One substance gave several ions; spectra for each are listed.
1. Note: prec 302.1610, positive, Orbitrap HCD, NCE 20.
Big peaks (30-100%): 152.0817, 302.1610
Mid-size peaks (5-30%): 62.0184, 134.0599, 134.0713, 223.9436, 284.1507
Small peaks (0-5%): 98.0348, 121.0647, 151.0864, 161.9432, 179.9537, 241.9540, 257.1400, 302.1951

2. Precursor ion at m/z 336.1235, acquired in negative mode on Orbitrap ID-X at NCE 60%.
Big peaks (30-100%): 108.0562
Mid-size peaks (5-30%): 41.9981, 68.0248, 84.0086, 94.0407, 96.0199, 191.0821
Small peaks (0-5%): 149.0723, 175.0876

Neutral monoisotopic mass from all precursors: 301.1537 from 302.1610 as [M+H]+, 301.1541 from 336.1235 as [M+Cl]-.
Formula	C15H19N5O2
Fragments	from the [M+H]+ precursor, 284.1507 C15H18N5O+; 152.0817 C7H10N3O+; 134.0713 C7H8N3+; 134.0599 C8H8NO+
Smiles	CCc1cnccc1C(=O)NCC1CCC(c2ncn[nH]2)O1
